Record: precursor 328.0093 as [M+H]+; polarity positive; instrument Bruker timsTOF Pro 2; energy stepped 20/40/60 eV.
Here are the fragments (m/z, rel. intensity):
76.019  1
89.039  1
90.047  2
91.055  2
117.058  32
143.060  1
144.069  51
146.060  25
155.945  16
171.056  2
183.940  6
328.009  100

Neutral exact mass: 327.0007
What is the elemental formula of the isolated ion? C15H11BrN3O+
Dominant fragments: 183.940 C6H3BrNO+; 155.945 C5H3BrN+; 144.069 C9H8N2+
What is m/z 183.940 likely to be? C6H3BrNO+
Which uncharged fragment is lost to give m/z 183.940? C9H8N2
From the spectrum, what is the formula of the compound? C15H10BrN3O
rdbe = 12
Please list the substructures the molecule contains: amide; benzene ring; pyridine; aryl bromide
Annotation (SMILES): O=C(Nc1cccc2ncccc12)c1cncc(Br)c1
